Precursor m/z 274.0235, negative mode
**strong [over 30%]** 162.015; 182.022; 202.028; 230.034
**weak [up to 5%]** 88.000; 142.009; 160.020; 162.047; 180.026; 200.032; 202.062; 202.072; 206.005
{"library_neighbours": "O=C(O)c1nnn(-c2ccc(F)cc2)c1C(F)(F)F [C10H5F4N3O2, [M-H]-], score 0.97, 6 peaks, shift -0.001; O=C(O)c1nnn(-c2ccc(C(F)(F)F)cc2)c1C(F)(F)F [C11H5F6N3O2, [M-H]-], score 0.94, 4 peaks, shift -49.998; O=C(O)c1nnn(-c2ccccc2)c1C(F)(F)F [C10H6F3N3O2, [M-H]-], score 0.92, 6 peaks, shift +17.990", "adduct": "[M-H]-", "formula": "C10H5F4N3O2", "fragments": "230.034 C9H4F4N3-", "smiles": "O=C(O)c1nnn(-c2cccc(F)c2)c1C(F)(F)F", "instrument": "Orbitrap ID-X", "collision_energy": "15% (normalized)"}
